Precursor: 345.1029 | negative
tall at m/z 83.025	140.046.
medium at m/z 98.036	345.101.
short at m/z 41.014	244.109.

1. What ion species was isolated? [M-H]-
2. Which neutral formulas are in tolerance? C16H18N4O3S (+0.6 ppm), C11H21F3N4OS2 (-2.1 ppm), C17H11FN8 (+3.2 ppm), C15H22O7S (+4.5 ppm); 44 CHNOPSFCl formulas within 5 ppm
3. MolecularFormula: C16H18N4O3S
4. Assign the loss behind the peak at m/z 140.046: C11H11NOS
5. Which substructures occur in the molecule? amide, lactam, thioether, benzene ring
6. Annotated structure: CC(=O)N1N=C(NC(C)=O)SC12C(=O)N(C)c1c(C)cc(C)cc12
7. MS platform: Orbitrap ID-X
8. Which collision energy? NCE 20/30/60 merged
